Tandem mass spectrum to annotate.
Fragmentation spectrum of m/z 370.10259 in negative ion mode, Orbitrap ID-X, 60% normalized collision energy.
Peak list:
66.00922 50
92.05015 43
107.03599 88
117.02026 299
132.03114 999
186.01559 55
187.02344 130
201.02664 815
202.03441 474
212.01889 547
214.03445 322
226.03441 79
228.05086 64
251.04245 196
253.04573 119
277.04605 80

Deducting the [M-H]- adduct from the precursor gives 370.10259 + 1.0073 = 371.1099 Da.
The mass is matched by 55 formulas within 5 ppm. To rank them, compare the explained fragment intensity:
C17H12F3N7 -2.1 ppm, 100%
C12H18N7O5P -2.3 ppm, 100%
C13H18ClN7O4 -2.7 ppm, 100%
C11H14FN9O5 -0.9 ppm, 98%
Candidate C17H12F3N7 preferred (-2.1 ppm, RDBE 14); candidates such as C12H18N7O5P achieve the same coverage only with more heteroatom kinds.
Breaking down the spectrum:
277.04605 C11H4F3N6-, loss of C6H7N
228.05086 C8H5F3N5-, loss of C9H6N2
226.03441 C8H3F3N5-, loss of C9H8N2
214.03445 C7H3F3N5-, loss of C10H8N2
212.01889 C7HF3N5-, loss of C10H10N2
202.03441 C6H3F3N5-, loss of C11H8N2
187.02344 C6H2F3N4-, loss of C11H9N3
132.03114 C5H2N5-, loss of C12H9F3N2
117.02026 C5HN4-, loss of C12H10F3N3
The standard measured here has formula C17H12F3N7 and structure FC(F)(F)c1nc(N2Cc3cnn(-c4ccccc4)c3C2)c2[nH]cnc2n1.
